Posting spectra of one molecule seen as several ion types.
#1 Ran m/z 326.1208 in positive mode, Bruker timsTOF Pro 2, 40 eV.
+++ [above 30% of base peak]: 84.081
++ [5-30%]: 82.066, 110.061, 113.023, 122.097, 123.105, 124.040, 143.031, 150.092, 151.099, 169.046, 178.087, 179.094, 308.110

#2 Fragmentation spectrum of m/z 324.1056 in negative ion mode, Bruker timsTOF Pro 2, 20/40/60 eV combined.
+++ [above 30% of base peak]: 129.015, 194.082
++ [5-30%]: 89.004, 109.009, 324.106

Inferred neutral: 325.1135 from 326.1208 as [M+H]+; 325.1129 from 324.1056 as [M-H]-
formula: C16H17F2NO4
fragments: from the [M-H]- precursor, 194.082 C10H12NO3-, 129.015 C6H3F2O-, 109.009 C6H2FO-, 89.004 C6HO-
smiles: O=C(O)C1CC1C(=O)N1CCC(Oc2ccc(F)cc2F)CC1
name: 2-[4-(2,4-difluorophenoxy)piperidine-1-carbonyl]cyclopropane-1-carboxylic acid
